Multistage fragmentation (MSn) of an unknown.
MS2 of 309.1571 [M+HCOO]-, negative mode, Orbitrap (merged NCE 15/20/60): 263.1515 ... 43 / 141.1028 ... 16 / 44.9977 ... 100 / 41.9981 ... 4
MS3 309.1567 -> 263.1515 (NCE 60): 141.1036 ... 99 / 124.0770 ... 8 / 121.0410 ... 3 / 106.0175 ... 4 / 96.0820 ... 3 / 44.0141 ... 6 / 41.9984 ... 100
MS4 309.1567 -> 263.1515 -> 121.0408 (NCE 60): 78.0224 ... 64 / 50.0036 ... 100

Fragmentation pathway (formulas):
C14H21N4O4- -(CH2O2)-> C13H19N4O2- -(C7H14N2O)-> C6H5N2O-
formula: C13H20N4O2
smiles: Cn1cc(CC(=O)NC2(C(N)=O)CCCCC2)cn1
